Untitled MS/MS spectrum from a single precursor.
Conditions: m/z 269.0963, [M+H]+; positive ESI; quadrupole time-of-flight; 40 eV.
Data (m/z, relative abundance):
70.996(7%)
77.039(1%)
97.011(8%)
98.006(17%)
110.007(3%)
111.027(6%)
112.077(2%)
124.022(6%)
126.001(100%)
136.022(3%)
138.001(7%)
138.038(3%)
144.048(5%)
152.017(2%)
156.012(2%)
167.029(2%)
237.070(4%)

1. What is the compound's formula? C12H16N2O3S
2. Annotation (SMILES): COCc1ncsc1C(=O)N1CCOCC12CC2
